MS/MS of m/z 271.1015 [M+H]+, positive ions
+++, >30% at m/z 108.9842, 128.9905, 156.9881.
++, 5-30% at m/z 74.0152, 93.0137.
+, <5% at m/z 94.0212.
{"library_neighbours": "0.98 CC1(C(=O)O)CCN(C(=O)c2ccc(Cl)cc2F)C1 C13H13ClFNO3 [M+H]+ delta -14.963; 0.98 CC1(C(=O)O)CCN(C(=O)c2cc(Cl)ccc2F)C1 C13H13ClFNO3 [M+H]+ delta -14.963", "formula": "C13H16ClFN2O", "precursor_ion": "C13H17ClFN2O+", "fragments": "128.9905 C6H3ClF+; 108.9842 C6H2Cl+; 94.0212 C6H3F+; 93.0137 C6H2F+; 74.0152 C6H2+", "smiles": "CC1CN(C(=O)c2c(F)cccc2Cl)CC(C)N1", "instrument": "Bruker timsTOF Pro 2", "collision_energy": "60 eV", "ccs": "161.5"}
